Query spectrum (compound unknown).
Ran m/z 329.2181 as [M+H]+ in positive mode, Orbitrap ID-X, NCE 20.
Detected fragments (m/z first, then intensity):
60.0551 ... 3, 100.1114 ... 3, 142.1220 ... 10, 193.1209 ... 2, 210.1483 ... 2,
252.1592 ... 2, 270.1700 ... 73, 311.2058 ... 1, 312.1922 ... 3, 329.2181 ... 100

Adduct [M+H]+ -> M = 329.2181 - 1.0073 = 328.2108 Da
Formula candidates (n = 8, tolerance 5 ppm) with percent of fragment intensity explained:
C13H30F2N4OS 0.0 ppm, 95%
C15H28N4O4 -0.7 ppm, 99%
C9H29N8O3P +2.4 ppm, 97%
Tie-break: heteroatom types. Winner C15H28N4O4 (-0.7 ppm, RDBE 4); runner-up C9H29N8O3P needs more element kinds.
Here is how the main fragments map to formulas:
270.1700 C14H24NO4+, loss of CH5N3
142.1220 C8H16NO+, loss of C7H13N3O3
100.1114 C6H14N+, loss of C9H15N3O4
60.0551 CH6N3+, loss of C14H23NO4
Explained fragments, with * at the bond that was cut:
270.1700 *C1CC(C(=O)O)C(O)C1C(NC(C)=O)C(CC)CC
142.1220 *C(NC(C)=O)C(CC)CC
100.1114 *NC(*)C(CC)CC
60.0551 *N=C(N)N
Compound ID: Peramivir; molecular formula C15H28N4O4; SMILES CCC(CC)C(NC(C)=O)C1C(N=C(N)N)CC(C(=O)O)C1O
